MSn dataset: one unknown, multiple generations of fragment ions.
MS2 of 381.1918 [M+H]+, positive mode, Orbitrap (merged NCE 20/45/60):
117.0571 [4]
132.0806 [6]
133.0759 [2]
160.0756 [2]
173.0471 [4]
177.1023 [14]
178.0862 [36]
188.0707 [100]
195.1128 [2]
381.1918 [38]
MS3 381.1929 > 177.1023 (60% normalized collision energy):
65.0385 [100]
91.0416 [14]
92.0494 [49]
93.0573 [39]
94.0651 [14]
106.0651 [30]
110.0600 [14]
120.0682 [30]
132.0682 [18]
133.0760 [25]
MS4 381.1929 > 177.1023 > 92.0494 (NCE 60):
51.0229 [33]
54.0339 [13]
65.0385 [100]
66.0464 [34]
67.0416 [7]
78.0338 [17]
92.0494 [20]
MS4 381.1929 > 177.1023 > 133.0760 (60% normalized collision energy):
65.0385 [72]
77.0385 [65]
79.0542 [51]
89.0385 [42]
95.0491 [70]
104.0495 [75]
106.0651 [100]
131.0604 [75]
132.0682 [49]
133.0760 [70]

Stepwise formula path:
C21H25N4O3+ -(C11H12N2O2)-> C10H13N2O+ -(C4H7NO)-> C6H6N+
C21H25N4O3+ -(C11H12N2O2)-> C10H13N2O+ -(C2H4O)-> C8H9N2+
1. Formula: C21H24N4O3
2. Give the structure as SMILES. CC1(C)C(=O)Nc2cc(C(=O)NCc3cccc(N4CCOCC4)n3)ccc21
